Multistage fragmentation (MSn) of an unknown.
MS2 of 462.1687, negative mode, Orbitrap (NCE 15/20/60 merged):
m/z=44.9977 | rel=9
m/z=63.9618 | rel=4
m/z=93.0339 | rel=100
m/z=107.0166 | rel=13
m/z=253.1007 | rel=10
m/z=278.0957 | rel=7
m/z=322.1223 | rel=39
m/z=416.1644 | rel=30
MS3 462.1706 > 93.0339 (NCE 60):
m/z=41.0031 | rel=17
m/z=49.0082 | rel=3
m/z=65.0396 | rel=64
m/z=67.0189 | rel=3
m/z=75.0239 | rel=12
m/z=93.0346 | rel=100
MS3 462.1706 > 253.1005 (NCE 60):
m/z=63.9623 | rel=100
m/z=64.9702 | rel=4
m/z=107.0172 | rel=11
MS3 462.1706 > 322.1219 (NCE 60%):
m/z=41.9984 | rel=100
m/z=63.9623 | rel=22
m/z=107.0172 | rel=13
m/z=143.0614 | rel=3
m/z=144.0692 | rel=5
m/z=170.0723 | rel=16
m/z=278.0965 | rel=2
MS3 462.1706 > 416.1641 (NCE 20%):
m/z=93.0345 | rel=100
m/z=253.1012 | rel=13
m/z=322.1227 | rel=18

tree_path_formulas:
C22H28N3O6S- -(C16H23N3O5S)-> C6H5O-
C22H28N3O6S- -(C10H11NO4)-> C12H17N2O2S-
C22H28N3O6S- -(C7H8O3)-> C15H20N3O3S-
C22H28N3O6S- -(CH2O2)-> C21H26N3O4S-
adduct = [M+HCOO]-
formula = C21H27N3O4S
smiles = CCCS(=O)(=O)N1CCc2ccc(NC(=O)NCCOc3ccccc3)cc2C1
